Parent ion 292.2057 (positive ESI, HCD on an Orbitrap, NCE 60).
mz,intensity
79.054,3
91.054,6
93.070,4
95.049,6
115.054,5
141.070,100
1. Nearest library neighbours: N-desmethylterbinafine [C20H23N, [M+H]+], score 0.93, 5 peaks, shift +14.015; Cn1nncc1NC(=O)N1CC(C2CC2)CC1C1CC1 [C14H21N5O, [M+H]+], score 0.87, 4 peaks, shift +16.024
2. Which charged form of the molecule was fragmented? [M+H]+
3. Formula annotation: C21H25N
4. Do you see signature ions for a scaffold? 91.054 = benzyl/tropylium
5. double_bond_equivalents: 10
6. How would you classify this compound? Naphthalenes
7. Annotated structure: CN(CC=CC#CC(C)(C)C)Cc1cccc2ccccc12
8. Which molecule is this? terbinafine
